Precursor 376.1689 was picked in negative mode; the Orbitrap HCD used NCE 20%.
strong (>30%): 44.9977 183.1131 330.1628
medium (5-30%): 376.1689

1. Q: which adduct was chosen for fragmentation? [M+HCOO]-
2. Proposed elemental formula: C15H23F2N3O3
3. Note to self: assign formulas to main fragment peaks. 330.1628 C15H22F2N3O3-, 183.1131 C9H15N2O2-
4. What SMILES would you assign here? CNC(=O)C12CCOCC1CN(C(=O)NC1CCC(F)(F)C1)C2
5. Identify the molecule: rac-(3aR,7aR)-N2-(3,3-difluorocyclopentyl)-N7a-methyl-octahydropyrano[3,4-c]pyrrole-2,7a-dicarboxamide
